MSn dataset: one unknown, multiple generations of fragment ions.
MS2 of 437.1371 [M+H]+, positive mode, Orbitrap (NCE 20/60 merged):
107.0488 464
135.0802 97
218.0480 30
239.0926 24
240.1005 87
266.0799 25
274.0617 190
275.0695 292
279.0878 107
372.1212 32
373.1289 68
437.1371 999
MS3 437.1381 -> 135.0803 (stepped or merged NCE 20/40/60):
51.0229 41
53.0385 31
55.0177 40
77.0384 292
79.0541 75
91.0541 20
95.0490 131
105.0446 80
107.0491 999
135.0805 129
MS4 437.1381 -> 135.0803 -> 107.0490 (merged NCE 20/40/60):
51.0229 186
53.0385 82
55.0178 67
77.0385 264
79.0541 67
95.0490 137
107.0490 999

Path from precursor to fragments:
C23H22ClN4O3+ -(C14H11ClN4O2)-> C9H11O+ -(C2H4)-> C7H7O+
Which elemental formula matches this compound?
C23H21ClN4O3
Top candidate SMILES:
CCOc1ccc(CC(=O)Nc2cc(-c3cn4nc(OC)ccc4n3)ccc2Cl)cc1
